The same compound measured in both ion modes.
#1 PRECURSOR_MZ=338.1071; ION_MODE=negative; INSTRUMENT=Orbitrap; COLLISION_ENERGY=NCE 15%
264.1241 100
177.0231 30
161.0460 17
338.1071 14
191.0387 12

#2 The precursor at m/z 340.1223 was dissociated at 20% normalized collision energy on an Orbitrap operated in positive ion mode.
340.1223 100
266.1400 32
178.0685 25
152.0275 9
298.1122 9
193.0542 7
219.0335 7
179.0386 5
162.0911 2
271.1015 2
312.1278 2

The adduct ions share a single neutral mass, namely 339.1144 from 338.1071 as [M-H]-, 339.1150 from 340.1223 as [M+H]+.
formula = C17H17N5OS
fragments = from the [M+H]+ precursor, 298.1122 C15H16N5S+, 219.0335 C9H7N4OS+, 193.0542 C8H9N4S+, 179.0386 C7H7N4S+, 178.0685 C10H12NS+
smiles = Cc1ccc(C)c(NC(=O)CSc2ncnc3nc(C)ncc23)c1
